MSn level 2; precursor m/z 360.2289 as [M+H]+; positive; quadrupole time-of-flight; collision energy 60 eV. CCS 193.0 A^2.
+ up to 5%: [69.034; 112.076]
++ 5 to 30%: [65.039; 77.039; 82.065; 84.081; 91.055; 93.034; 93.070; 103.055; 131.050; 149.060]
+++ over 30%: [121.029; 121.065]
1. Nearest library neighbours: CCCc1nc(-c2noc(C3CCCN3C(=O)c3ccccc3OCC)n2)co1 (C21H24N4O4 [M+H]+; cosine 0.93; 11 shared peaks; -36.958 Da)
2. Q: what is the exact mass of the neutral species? 359.2209
3. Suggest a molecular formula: C20H29N3O3
4. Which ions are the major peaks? 131.050 C9H7O+; 121.065 C8H9O+; 121.029 C7H5O2+; 103.055 C8H7+; 93.070 C7H9+; 93.034 C6H5O+; 84.081 C5H10N+; 77.039 C6H5+
5. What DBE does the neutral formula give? 8
6. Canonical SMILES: CCOc1ccccc1C(=O)NCC1(NC(=O)C2CCN(C)C2)CCC1
